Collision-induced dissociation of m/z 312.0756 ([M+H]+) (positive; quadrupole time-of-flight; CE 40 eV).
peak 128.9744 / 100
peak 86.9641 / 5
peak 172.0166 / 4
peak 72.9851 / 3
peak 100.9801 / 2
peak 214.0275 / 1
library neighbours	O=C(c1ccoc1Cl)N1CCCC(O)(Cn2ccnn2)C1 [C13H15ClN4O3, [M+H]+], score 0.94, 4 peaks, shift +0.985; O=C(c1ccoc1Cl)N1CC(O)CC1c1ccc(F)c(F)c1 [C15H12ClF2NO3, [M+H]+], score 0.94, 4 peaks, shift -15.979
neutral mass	311.0673
candidate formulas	C12H6FN9O (+1.3 ppm), C13H14ClN3O4 (+3.3 ppm), C11H16ClF2N3OS (+4.0 ppm), C9H12F3N5O2S (+6.2 ppm), C16H10FN3O3 (-7.4 ppm); 62 CHNOPSFCl formulas within 10 ppm
formula	C13H14ClN3O4
fragments	172.0166 C7H7ClNO2+; 128.9744 C5H2ClO2+
smiles	CCc1nnc(C2CN(C(=O)c3ccoc3Cl)CCO2)o1
name	4-(2-chlorofuran-3-carbonyl)-2-(5-ethyl-1,3,4-oxadiazol-2-yl)morpholine
